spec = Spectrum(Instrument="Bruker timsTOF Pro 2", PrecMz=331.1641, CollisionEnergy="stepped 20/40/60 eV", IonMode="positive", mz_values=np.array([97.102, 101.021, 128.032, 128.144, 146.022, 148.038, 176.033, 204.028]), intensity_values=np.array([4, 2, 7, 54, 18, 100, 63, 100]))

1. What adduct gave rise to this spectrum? [M+H]+
2. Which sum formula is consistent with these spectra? C16H21F3N2O2
3. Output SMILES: FC(F)(F)c1ccc(=O)n(CC(=O)N(C)C2CCC(C)CC2)c1
